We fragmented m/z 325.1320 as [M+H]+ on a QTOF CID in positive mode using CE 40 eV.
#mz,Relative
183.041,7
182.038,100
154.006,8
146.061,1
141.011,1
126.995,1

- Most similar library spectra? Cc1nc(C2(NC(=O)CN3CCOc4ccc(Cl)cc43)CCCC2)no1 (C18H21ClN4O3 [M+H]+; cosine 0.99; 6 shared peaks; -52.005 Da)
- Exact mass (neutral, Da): 324.1241
- Possible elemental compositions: C15H13FN8 (0.0 ppm), C16H21ClN2O3 (+2.0 ppm), C12H25N2O4PS (-7.8 ppm); 49 CHNOPSFCl formulas within 10 ppm
- State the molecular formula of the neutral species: C16H21ClN2O3
- What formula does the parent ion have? C16H22ClN2O3+
- Moieties: amide, alcohol, aniline nitrogen, benzene ring, aryl chloride
- Which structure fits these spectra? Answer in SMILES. CN(CC1(CO)CC1)C(=O)CN1CCOc2ccc(Cl)cc21
